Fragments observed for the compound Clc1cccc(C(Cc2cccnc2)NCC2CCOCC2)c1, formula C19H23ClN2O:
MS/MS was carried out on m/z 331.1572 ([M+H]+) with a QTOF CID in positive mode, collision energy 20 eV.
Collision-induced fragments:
- [94.066,0.09]
- [99.081,0.02]
- [199.032,0.04]
- [216.058,1.00]
- [238.100,0.15]
- [331.158,0.30]
Ion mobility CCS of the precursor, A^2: 177.7
